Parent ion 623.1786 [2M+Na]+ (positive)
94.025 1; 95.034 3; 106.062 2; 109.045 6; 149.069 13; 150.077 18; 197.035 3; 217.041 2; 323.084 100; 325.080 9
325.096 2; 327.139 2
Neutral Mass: 300.0944
Formula: C13H17FN2O3S
Fragments: 323.084 C13H17FN2NaO3S+, 197.035 C6H10N2NaO2S+, 149.069 C6H10N2NaO+, 109.045 C7H6F+
Diagnostic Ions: 109.045 = fluorobenzyl
Smiles: NC(=O)C1CCCN(S(=O)(=O)Cc2ccc(F)cc2)C1
Instrument: Bruker timsTOF Pro 2
Collision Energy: 60 eV
Ccs: 234.7
